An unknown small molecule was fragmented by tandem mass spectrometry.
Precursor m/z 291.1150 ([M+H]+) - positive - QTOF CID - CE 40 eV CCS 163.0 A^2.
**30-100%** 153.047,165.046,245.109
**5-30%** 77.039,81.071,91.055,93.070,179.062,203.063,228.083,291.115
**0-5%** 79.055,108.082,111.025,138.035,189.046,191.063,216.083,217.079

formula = C15H15FN2O3
smiles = O=C(O)C12CCCC1CN(c1nc3cc(F)ccc3o1)C2
